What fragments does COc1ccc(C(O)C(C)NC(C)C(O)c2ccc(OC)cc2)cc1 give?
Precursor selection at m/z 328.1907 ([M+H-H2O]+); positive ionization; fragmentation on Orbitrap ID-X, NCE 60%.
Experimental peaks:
+++ (> 30 %) | 91.0539,121.0645
++ (5–30 %) | 93.0569,115.0539,117.0695,147.0802
